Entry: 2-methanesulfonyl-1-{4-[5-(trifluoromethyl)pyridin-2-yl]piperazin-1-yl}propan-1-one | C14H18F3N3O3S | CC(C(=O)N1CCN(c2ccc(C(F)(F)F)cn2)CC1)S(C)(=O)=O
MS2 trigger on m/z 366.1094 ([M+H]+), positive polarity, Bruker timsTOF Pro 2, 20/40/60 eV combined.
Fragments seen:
68.0496 4
98.0603 4
99.0681 7
135.0116 2
146.0217 6
162.0492 2
163.0482 20
175.0483 22
187.0483 50
189.0638 32
215.0795 3
232.1060 7
346.1041 4
366.1104 100
Ion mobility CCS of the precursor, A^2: 172.2
